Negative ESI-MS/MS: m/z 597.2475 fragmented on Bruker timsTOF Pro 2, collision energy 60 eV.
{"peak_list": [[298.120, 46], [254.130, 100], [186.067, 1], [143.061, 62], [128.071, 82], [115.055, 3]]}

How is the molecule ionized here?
[2M-H]-
Which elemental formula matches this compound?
C16H17N3O3
Identify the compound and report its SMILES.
O=C(O)C1CCCN(C(=O)c2c[nH]nc2-c2ccccc2)C1
